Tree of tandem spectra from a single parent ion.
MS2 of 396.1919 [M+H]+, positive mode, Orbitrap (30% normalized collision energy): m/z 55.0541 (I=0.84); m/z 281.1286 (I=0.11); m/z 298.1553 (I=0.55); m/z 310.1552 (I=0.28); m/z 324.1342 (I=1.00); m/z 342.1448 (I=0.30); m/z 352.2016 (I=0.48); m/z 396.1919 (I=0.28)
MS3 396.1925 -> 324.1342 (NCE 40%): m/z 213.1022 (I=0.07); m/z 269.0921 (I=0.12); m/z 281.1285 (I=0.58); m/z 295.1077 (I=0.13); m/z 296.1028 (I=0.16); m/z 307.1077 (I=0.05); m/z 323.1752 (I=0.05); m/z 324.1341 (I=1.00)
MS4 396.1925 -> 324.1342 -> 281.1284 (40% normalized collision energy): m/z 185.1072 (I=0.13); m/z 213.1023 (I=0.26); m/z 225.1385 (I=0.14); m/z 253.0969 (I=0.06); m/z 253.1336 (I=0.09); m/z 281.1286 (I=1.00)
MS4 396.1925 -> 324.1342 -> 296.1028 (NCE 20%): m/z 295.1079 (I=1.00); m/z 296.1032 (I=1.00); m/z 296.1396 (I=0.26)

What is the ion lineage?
C22H26N3O4+ -(C4H8O)-> C18H18N3O3+ -(CHNO)-> C17H17N2O2+
C22H26N3O4+ -(C4H8O)-> C18H18N3O3+ -(C2H4)-> C16H14N3O3+
Formula	C22H25N3O4
Smiles	O=C1Nc2nc(-c3c(O)cccc3OCC3CC3)cc(C3CCCNC3)c2CO1
